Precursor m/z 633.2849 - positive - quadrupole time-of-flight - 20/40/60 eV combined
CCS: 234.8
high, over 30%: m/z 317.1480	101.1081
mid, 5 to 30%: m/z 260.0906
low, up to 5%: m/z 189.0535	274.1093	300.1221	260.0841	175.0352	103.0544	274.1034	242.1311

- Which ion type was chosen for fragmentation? [2M+H]+
- Top-ranked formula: C15H19F3N2O2
- Which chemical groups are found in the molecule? amide, secondary amine, benzene ring, piperazine, trifluoromethyl
- Proposed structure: CC1CNCCN1C(=O)CCc1ccccc1OC(F)(F)F
- Name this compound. 1-(2-methylpiperazin-1-yl)-3-[2-(trifluoromethoxy)phenyl]propan-1-one
